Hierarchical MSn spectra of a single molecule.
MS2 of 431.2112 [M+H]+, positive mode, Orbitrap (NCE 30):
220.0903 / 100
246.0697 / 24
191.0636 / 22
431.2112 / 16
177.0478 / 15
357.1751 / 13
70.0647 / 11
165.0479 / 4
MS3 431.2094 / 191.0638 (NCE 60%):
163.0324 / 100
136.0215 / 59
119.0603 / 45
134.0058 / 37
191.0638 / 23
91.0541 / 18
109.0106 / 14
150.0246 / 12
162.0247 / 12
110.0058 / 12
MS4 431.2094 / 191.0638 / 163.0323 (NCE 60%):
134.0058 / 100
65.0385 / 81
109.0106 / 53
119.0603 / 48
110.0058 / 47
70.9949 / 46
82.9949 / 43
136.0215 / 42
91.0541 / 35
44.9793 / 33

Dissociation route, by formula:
C22H31N4O3S+, minus C12H20N2O3 gives C10H11N2S+, minus C2H4 gives C8H7N2S+
Proposed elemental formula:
C22H30N4O3S
Identify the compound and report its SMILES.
CCOC(=O)C1CCC(CNC(=O)N2CCCn3nc(-c4cccs4)cc3C2)CC1
